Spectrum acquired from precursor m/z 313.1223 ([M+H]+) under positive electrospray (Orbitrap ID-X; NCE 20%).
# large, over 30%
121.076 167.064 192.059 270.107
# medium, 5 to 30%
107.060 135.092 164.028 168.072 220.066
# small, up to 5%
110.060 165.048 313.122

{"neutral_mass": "312.1157", "precursor_ion": "C15H17N6S+", "fragments": "167.064 C8H11N2S+; 135.092 C8H11N2+; 121.076 C7H9N2+", "formula": "C15H16N6S", "rdbe": "11", "groups": "secondary amine; thioether; benzene ring; pyridine", "smiles": "c1ccc(-n2nnnc2SCCNCc2ccccn2)cc1"}
